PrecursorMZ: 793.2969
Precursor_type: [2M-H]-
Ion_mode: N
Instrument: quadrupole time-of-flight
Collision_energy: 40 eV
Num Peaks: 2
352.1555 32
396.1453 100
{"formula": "C22H23NO6", "precursor_ion": "C44H45N2O12-", "fragments": "396.1453 C22H22NO6-; 352.1555 C21H22NO4-", "smiles": "COc1cc2c(cc1OC)C(CC(=O)O)N(C(=O)c1ccc3c(c1)CCO3)CC2"}
